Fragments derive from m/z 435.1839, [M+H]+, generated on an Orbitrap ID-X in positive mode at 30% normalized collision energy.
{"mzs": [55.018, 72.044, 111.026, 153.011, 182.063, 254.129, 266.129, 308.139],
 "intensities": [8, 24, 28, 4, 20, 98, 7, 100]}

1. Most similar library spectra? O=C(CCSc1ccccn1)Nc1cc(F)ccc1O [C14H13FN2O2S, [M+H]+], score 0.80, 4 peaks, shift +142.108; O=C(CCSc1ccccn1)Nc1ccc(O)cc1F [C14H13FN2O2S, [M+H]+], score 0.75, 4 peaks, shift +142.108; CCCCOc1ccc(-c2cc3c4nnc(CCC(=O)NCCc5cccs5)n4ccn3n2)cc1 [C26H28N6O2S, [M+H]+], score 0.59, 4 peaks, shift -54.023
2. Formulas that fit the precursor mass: C12H26F3N8O4P (-0.1 ppm), C23H28ClFN2O3 (-1.4 ppm), C12H27FN6O10 (-1.5 ppm), C24H26N4O2S (-2.4 ppm), C23H31Cl2F3 (+2.6 ppm); 92 CHNOPSFCl formulas within 5 ppm
3. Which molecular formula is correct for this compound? C24H26N4O2S
4. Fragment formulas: 308.139 C18H18N3O2+; 266.129 C16H16N3O+; 254.129 C15H16N3O+; 182.063 C9H12NOS+; 111.026 C6H7S+; 72.044 C3H6NO+; 55.018 C3H3O+
5. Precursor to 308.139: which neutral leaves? C6H9NS
6. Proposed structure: CC(C)c1ccc(-c2cc3c(=O)n(CCC(=O)NCCc4cccs4)ccn3n2)cc1
